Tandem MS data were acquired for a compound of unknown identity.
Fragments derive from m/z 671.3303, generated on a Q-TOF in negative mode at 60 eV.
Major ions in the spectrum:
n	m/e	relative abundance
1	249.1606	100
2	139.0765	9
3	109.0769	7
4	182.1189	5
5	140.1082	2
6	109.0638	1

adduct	[2M-H]-
neutral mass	336.1685
precursor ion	C34H47N4O10-
fragments	249.1606 C14H21N2O2-; 182.1189 C10H16NO2-; 139.0765 C8H11O2-
formula	C17H24N2O5
rdbe	7
groups	carboxylic acid; amide; piperidine
smiles	O=C(O)c1cc(C2CCN(C(=O)CCC3CCCCO3)CC2)no1
